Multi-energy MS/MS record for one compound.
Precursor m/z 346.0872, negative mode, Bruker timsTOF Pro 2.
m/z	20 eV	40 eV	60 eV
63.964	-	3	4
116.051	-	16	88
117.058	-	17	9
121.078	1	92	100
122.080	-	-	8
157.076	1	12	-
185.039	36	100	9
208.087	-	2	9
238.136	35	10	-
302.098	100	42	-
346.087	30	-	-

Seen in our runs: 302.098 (C15H16N3O2S-) tops the low-energy scan, 121.078 (C7H9N2-) tops the high-energy scan.
1. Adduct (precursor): [M-H]-
2. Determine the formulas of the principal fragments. 302.098 C15H16N3O2S-, 121.078 C7H9N2-, 117.058 C8H7N-, 116.051 C8H6N-
3. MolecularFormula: C16H17N3O4S
4. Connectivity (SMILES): O=C(O)c1cccc2c1N(S(=O)(=O)c1cn3c(n1)CCCC3)CC2
